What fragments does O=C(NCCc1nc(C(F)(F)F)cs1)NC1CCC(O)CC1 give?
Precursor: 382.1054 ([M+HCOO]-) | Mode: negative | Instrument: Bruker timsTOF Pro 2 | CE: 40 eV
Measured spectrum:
M/Z        rel. int.
---------------------
124.9661   31
124.9696   21
145.9886   74
157.0998   149
165.9943   999
169.0998   22
Collision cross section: 187.6
